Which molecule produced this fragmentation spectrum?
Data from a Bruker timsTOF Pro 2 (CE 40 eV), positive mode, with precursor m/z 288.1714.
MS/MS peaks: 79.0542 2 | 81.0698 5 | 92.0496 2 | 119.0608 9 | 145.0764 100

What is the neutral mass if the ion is [M+H]+? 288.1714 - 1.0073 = 287.1641 Da.
How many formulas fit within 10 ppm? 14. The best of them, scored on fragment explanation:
C9H21N9S +0.2 ppm, 14%
C7H23FN7O2P +2.2 ppm, 86%
C16H21N3O2 +2.6 ppm, 100%
C14H26NO3P -3.2 ppm, 100%
C15H26ClNO2 -3.8 ppm, 99%
Result: C16H21N3O2 (+2.6 ppm, RDBE 8). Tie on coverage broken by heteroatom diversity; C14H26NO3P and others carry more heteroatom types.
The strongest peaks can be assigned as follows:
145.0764 C9H9N2+, loss of C7H13NO2
119.0608 C7H7N2+, loss of C9H15NO2
81.0698 C6H9+, loss of C10H13N3O2
Bond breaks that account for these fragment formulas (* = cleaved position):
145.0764 *Cc1cn2cccc(C)c2n1
119.0608 *c1cn2cccc(*)c2n1
81.0698 *C(*)(C)C1CCC1
What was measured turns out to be Cc1cccn2cc(CNC(=O)C(C)(O)C3CCC3)nc12, i.e. C16H21N3O2.
